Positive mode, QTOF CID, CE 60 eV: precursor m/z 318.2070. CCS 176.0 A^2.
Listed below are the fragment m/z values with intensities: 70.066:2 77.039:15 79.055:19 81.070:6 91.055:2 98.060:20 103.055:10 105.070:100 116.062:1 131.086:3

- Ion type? [M+H]+
- What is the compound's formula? C19H27NO3
- Product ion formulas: 105.070 C8H9+, 103.055 C8H7+, 98.060 C5H8NO+, 81.070 C6H9+, 79.055 C6H7+, 77.039 C6H5+
- Are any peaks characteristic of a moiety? 77.039 = phenyl
- Structural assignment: Cc1cccc(C2(CNC(=O)C3(O)CCOCC3)CCCC2)c1
